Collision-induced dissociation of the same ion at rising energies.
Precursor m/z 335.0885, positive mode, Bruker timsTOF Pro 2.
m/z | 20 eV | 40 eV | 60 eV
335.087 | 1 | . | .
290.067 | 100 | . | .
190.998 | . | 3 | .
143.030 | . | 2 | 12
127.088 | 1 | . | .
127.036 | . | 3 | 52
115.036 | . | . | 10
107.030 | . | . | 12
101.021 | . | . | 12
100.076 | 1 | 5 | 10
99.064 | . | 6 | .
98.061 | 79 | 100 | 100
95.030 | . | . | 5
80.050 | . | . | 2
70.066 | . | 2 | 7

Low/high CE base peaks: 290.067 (C12H14F2NO3S+) / 98.061 (C5H8NO+).
Question: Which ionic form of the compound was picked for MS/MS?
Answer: [M+H]+
Question: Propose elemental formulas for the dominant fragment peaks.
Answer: 290.067 C12H14F2NO3S+, 127.036 C7H5F2+, 107.030 C7H4F+, 100.076 C5H10NO+, 98.061 C5H8NO+
Question: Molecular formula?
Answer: C13H16F2N2O4S
Question: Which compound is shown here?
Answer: (2R,3S)-4-(2,4-difluoro-5-methylbenzenesulfonyl)-2-methylmorpholine-3-carboxamide
Question: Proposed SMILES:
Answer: CC1OCCN(S(=O)(=O)c2cc(C)c(F)cc2F)C1C(N)=O
